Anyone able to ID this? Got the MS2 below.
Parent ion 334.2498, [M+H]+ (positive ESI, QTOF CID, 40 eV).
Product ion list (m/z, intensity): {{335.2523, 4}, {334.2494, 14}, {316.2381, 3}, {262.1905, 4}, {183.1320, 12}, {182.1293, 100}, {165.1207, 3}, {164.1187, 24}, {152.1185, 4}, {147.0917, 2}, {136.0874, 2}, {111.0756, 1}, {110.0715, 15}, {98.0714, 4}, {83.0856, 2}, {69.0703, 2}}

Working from [M+H]+: M = 334.2498 - 1.0073 = 333.2425 Da.
10 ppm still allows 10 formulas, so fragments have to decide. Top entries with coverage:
C17H36NO3P -2.3 ppm, 89%
C19H31N3O2 +2.7 ppm, 89%
C12H28FN9O +7.3 ppm, 76%
Equal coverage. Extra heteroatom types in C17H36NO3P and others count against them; C19H31N3O2 stands (+2.7 ppm, RDBE 6).
Explaining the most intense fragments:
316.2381 C19H30N3O+, loss of water (H2O)
262.1905 C15H24N3O+, loss of C4H8O
182.1293 C9H16N3O+, loss of C10H16O
164.1187 C9H14N3+, loss of C10H18O2
152.1185 C8H14N3+, loss of C11H18O2
110.0715 C5H8N3+, loss of C14H24O2
98.0714 C4H8N3+, loss of C15H24O2
Suggested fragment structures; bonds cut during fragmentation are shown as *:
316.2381 *CCCC(C*)c1cc(NC(=O)CC2CCCC(C)(C)C2)n(C)n1
262.1905 *C(*)c1cc(NC(=O)CC2CCCC(C)(C)C2)n(C)n1
182.1293 *Nc1cc(C2CCCOC2)nn1C
98.0714 *Nc1cc(*)nn1C
Our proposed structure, C1(C)(C)CCCC(CC(=O)Nc2cc(C3CCCOC3)nn2C)C1, matches the formula C19H31N3O2.
